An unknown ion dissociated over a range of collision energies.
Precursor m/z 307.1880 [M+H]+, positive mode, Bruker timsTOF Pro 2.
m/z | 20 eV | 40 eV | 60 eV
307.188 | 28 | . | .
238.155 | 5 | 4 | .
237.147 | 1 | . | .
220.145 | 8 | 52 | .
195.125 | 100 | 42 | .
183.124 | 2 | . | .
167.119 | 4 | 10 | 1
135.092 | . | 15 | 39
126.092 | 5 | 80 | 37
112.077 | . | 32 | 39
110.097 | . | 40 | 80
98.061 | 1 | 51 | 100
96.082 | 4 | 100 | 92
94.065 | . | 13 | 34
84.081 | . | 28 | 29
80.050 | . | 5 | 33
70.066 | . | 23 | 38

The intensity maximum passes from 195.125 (C9H15N4O+) at low energy to 98.061 (C5H8NO+) at high energy.
Question: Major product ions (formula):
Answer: 220.145 C12H18N3O+, 195.125 C9H15N4O+, 135.092 C8H11N2+, 126.092 C7H12NO+, 112.077 C6H10NO+, 110.097 C7H12N+, 98.061 C5H8NO+, 96.082 C6H10N+
Question: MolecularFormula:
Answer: C14H22N6O2
Question: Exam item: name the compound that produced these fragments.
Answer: 1-{[5-(propan-2-yl)-1,2,4-oxadiazol-3-yl]methyl}-3-[(1H-1,2,3-triazol-1-yl)methyl]piperidin-3-ol
Question: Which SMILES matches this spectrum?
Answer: CC(C)c1nc(CN2CCCC(O)(Cn3ccnn3)C2)no1
